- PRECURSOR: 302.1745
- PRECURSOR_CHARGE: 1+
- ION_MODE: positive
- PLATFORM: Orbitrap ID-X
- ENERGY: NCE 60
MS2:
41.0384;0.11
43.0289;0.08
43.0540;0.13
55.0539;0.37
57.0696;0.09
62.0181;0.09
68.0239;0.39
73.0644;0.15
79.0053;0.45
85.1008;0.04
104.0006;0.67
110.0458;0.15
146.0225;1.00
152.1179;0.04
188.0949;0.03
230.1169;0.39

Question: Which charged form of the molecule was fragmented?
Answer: [M+H]+
Question: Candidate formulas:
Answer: C13H24ClN5O (+0.9 ppm), C16H25F2NS (-1.2 ppm), C9H25FN5O3P (-2.3 ppm); 11 CHNOPSFCl formulas within 5 ppm
Question: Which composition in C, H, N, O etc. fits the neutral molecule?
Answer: C13H24ClN5O
Question: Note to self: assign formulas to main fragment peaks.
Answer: 230.1169 C9H17ClN5+, 146.0225 C3H5ClN5+, 110.0458 C3H4N5+, 73.0644 C4H9O+, 55.0539 C4H7+
Question: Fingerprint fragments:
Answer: 57.0696 = butyl cation
Question: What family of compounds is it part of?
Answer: Aminotriazines
Question: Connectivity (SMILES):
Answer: CCCCCCNc1nc(Cl)nc(NC(C)(C)CO)n1
